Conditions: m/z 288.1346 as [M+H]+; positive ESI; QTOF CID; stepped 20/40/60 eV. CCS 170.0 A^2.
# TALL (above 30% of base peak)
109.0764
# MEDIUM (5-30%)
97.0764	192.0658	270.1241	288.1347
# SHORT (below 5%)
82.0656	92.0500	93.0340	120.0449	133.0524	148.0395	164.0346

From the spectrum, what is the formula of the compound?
C15H17N3O3
Structure, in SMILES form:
Cc1cc(CN2CCOc3c(C(=O)O)cccc32)n(C)n1
